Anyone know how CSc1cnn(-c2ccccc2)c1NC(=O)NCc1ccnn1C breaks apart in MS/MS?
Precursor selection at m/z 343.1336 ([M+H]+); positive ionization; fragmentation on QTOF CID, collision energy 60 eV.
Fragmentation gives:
weak [0-5%]: 77.0398 [C6H5+] / 106.0658 / 143.0612 [C9H7N2+] / 163.0331 / 190.0436 [C9H8N3S+] / 191.0496
medium [5-30%]: 104.0503 / 119.0610 / 131.0611 / 132.0690 / 138.0669 [C6H8N3O+] / 142.0534 [C9H6N2+] / 157.0636 / 158.0715 [C9H8N3+] / 159.0796
strong [30-100%]: 95.0613 [C5H7N2+]
CCS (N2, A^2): 184.6
